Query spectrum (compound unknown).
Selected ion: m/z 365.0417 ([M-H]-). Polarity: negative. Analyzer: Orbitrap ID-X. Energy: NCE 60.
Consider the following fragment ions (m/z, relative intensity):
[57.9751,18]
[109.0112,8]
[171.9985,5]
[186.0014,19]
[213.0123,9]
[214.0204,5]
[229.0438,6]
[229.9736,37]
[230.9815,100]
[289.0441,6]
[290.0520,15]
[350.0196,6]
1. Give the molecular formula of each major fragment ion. 350.0196 C18H10N2O2S2-
2. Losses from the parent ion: CH3 (a methyl radical) to 350.0196
3. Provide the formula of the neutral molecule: C19H14N2O2S2
4. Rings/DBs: 14
5. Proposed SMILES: COc1ccc(-c2csc3[nH]c(=S)n(-c4ccccc4)c(=O)c23)cc1
